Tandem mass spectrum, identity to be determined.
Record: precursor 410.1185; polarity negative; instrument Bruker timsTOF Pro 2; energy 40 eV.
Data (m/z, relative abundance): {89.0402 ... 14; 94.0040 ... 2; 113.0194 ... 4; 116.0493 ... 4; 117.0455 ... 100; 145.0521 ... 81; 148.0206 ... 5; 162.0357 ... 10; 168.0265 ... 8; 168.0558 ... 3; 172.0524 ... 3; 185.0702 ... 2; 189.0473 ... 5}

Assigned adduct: [M-H]-. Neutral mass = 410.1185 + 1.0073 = 411.1258 Da.
177 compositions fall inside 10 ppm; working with C19H15F2N7O2 (+0.6 ppm; RDBE 15).
Fragment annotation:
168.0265 C8H4F2NO-, loss of C11H10N6O
162.0357 C9H5FNO-, loss of C10H9FN6O
148.0206 C8H3FNO-, loss of C11H11FN6O
145.0521 C7H5N4-, loss of C12H9F2N3O2
89.0402 C7H5-, loss of C12H9F2N7O2
The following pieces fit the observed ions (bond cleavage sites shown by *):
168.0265 *C(=O)NCc1ccc(F)cc1F
145.0521 *n1nnc(-c2ccccc2)n1
This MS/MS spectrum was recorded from O=C(Cc1noc(Cn2nnc(-c3ccccc3)n2)n1)NCc1ccc(F)cc1F, which has the formula C19H15F2N7O2.
